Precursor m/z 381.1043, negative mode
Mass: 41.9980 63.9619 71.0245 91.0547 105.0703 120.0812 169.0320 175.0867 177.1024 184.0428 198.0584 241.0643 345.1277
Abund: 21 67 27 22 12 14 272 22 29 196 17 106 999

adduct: [M+Cl]-
formula: C18H22N2O3S
neutral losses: ClH (hydrogen chloride) to 345.1277
smiles: Cc1ccc(C)c(S(=O)(=O)NCC(=O)NCCc2ccccc2)c1
instrument: Orbitrap ID-X
collision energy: merged NCE 15/20/60
